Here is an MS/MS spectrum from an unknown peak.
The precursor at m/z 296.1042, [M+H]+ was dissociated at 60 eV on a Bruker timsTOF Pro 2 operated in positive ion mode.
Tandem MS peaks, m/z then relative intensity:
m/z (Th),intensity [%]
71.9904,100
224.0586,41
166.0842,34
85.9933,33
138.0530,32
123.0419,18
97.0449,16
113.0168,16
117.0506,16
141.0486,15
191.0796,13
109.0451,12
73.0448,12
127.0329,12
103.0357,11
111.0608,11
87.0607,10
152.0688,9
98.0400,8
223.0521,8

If [M+H]+ is correct, the neutral compound is 296.1042 - 1.0073 = 295.0969 Da.
Only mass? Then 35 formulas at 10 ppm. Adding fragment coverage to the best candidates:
C11H16F3N3OS +1.0 ppm, 100%
C9H13N9OS +1.9 ppm, 90%
C11H19F2N3S2 -6.5 ppm, 84%
Note: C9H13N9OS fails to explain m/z 73.0448, but C11H16F3N3OS accounts for it as C4H6F+.
Formula C11H16F3N3OS matches the most product ion signal (+1.0 ppm, 4 rings plus double bonds).
Candidate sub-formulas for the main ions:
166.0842 C7H11F3N+, loss of C4H6N2OS
138.0530 C5H7F3N+, loss of C6H10N2OS
123.0419 C5H6F3+, loss of C6H11N3OS
117.0506 C6H7F2+, loss of C5H10FN3OS
113.0168 C4H5N2S+, loss of C7H12F3NO
97.0449 C6H6F+, loss of C5H11F2N3OS
85.9933 C2H2N2S+, loss of C9H15F3NO
Proposed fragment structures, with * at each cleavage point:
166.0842 *N1CCCC(CC(F)(F)F)C1
85.9933 *c1nsc(*)n1
The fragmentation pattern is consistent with COCc1nsc(N2CCCC(CC(F)(F)F)C2)n1, formula C11H16F3N3OS.
